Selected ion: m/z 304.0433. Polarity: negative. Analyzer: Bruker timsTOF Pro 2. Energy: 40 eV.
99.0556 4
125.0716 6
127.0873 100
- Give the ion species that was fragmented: [M-H]-
- Formula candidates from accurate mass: C10H15N3O4S2 (+0.6 ppm), C11H8FN7OS (+3.5 ppm), C9H11F4NO6 (-5.5 ppm), C18H8FNO3 (+5.8 ppm); 64 CHNOPSFCl formulas within 10 ppm
- Formula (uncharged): C10H15N3O4S2
- Name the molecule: N-methyl-1-[(4-methyl-2-oxo-2,3-dihydro-1,3-thiazol-5-yl)sulfonyl]pyrrolidine-2-carboxamide
- Proposed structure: CNC(=O)C1CCCN1S(=O)(=O)c1sc(=O)[nH]c1C
